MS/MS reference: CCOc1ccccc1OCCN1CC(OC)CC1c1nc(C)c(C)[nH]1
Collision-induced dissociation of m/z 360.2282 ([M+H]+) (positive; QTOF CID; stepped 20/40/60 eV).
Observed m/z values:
264.160  100% C15H22NO3+, 360.229  70% C20H30N3O3+, 232.134  30% C14H18NO2+, 94.066  25% C6H8N+, 97.077  23% C5H9N2+, 96.081  9% C6H10N+, 137.060  6% C8H9O2+, 147.093  5% C9H11N2+
Ion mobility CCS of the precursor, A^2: 181.6
